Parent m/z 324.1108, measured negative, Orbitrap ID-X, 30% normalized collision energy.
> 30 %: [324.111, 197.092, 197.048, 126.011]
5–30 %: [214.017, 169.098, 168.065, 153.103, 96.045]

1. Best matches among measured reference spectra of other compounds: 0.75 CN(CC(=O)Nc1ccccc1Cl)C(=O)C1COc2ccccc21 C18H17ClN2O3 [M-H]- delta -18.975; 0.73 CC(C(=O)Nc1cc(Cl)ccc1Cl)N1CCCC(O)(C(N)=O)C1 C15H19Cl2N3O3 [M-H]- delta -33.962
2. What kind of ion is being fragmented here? [M-H]-
3. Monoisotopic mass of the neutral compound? 325.1193
4. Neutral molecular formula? C15H20ClN3O3
5. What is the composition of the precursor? C15H19ClN3O3-
6. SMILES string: CC(C(=O)Nc1ccccc1Cl)N1CCC(O)(C(N)=O)CC1
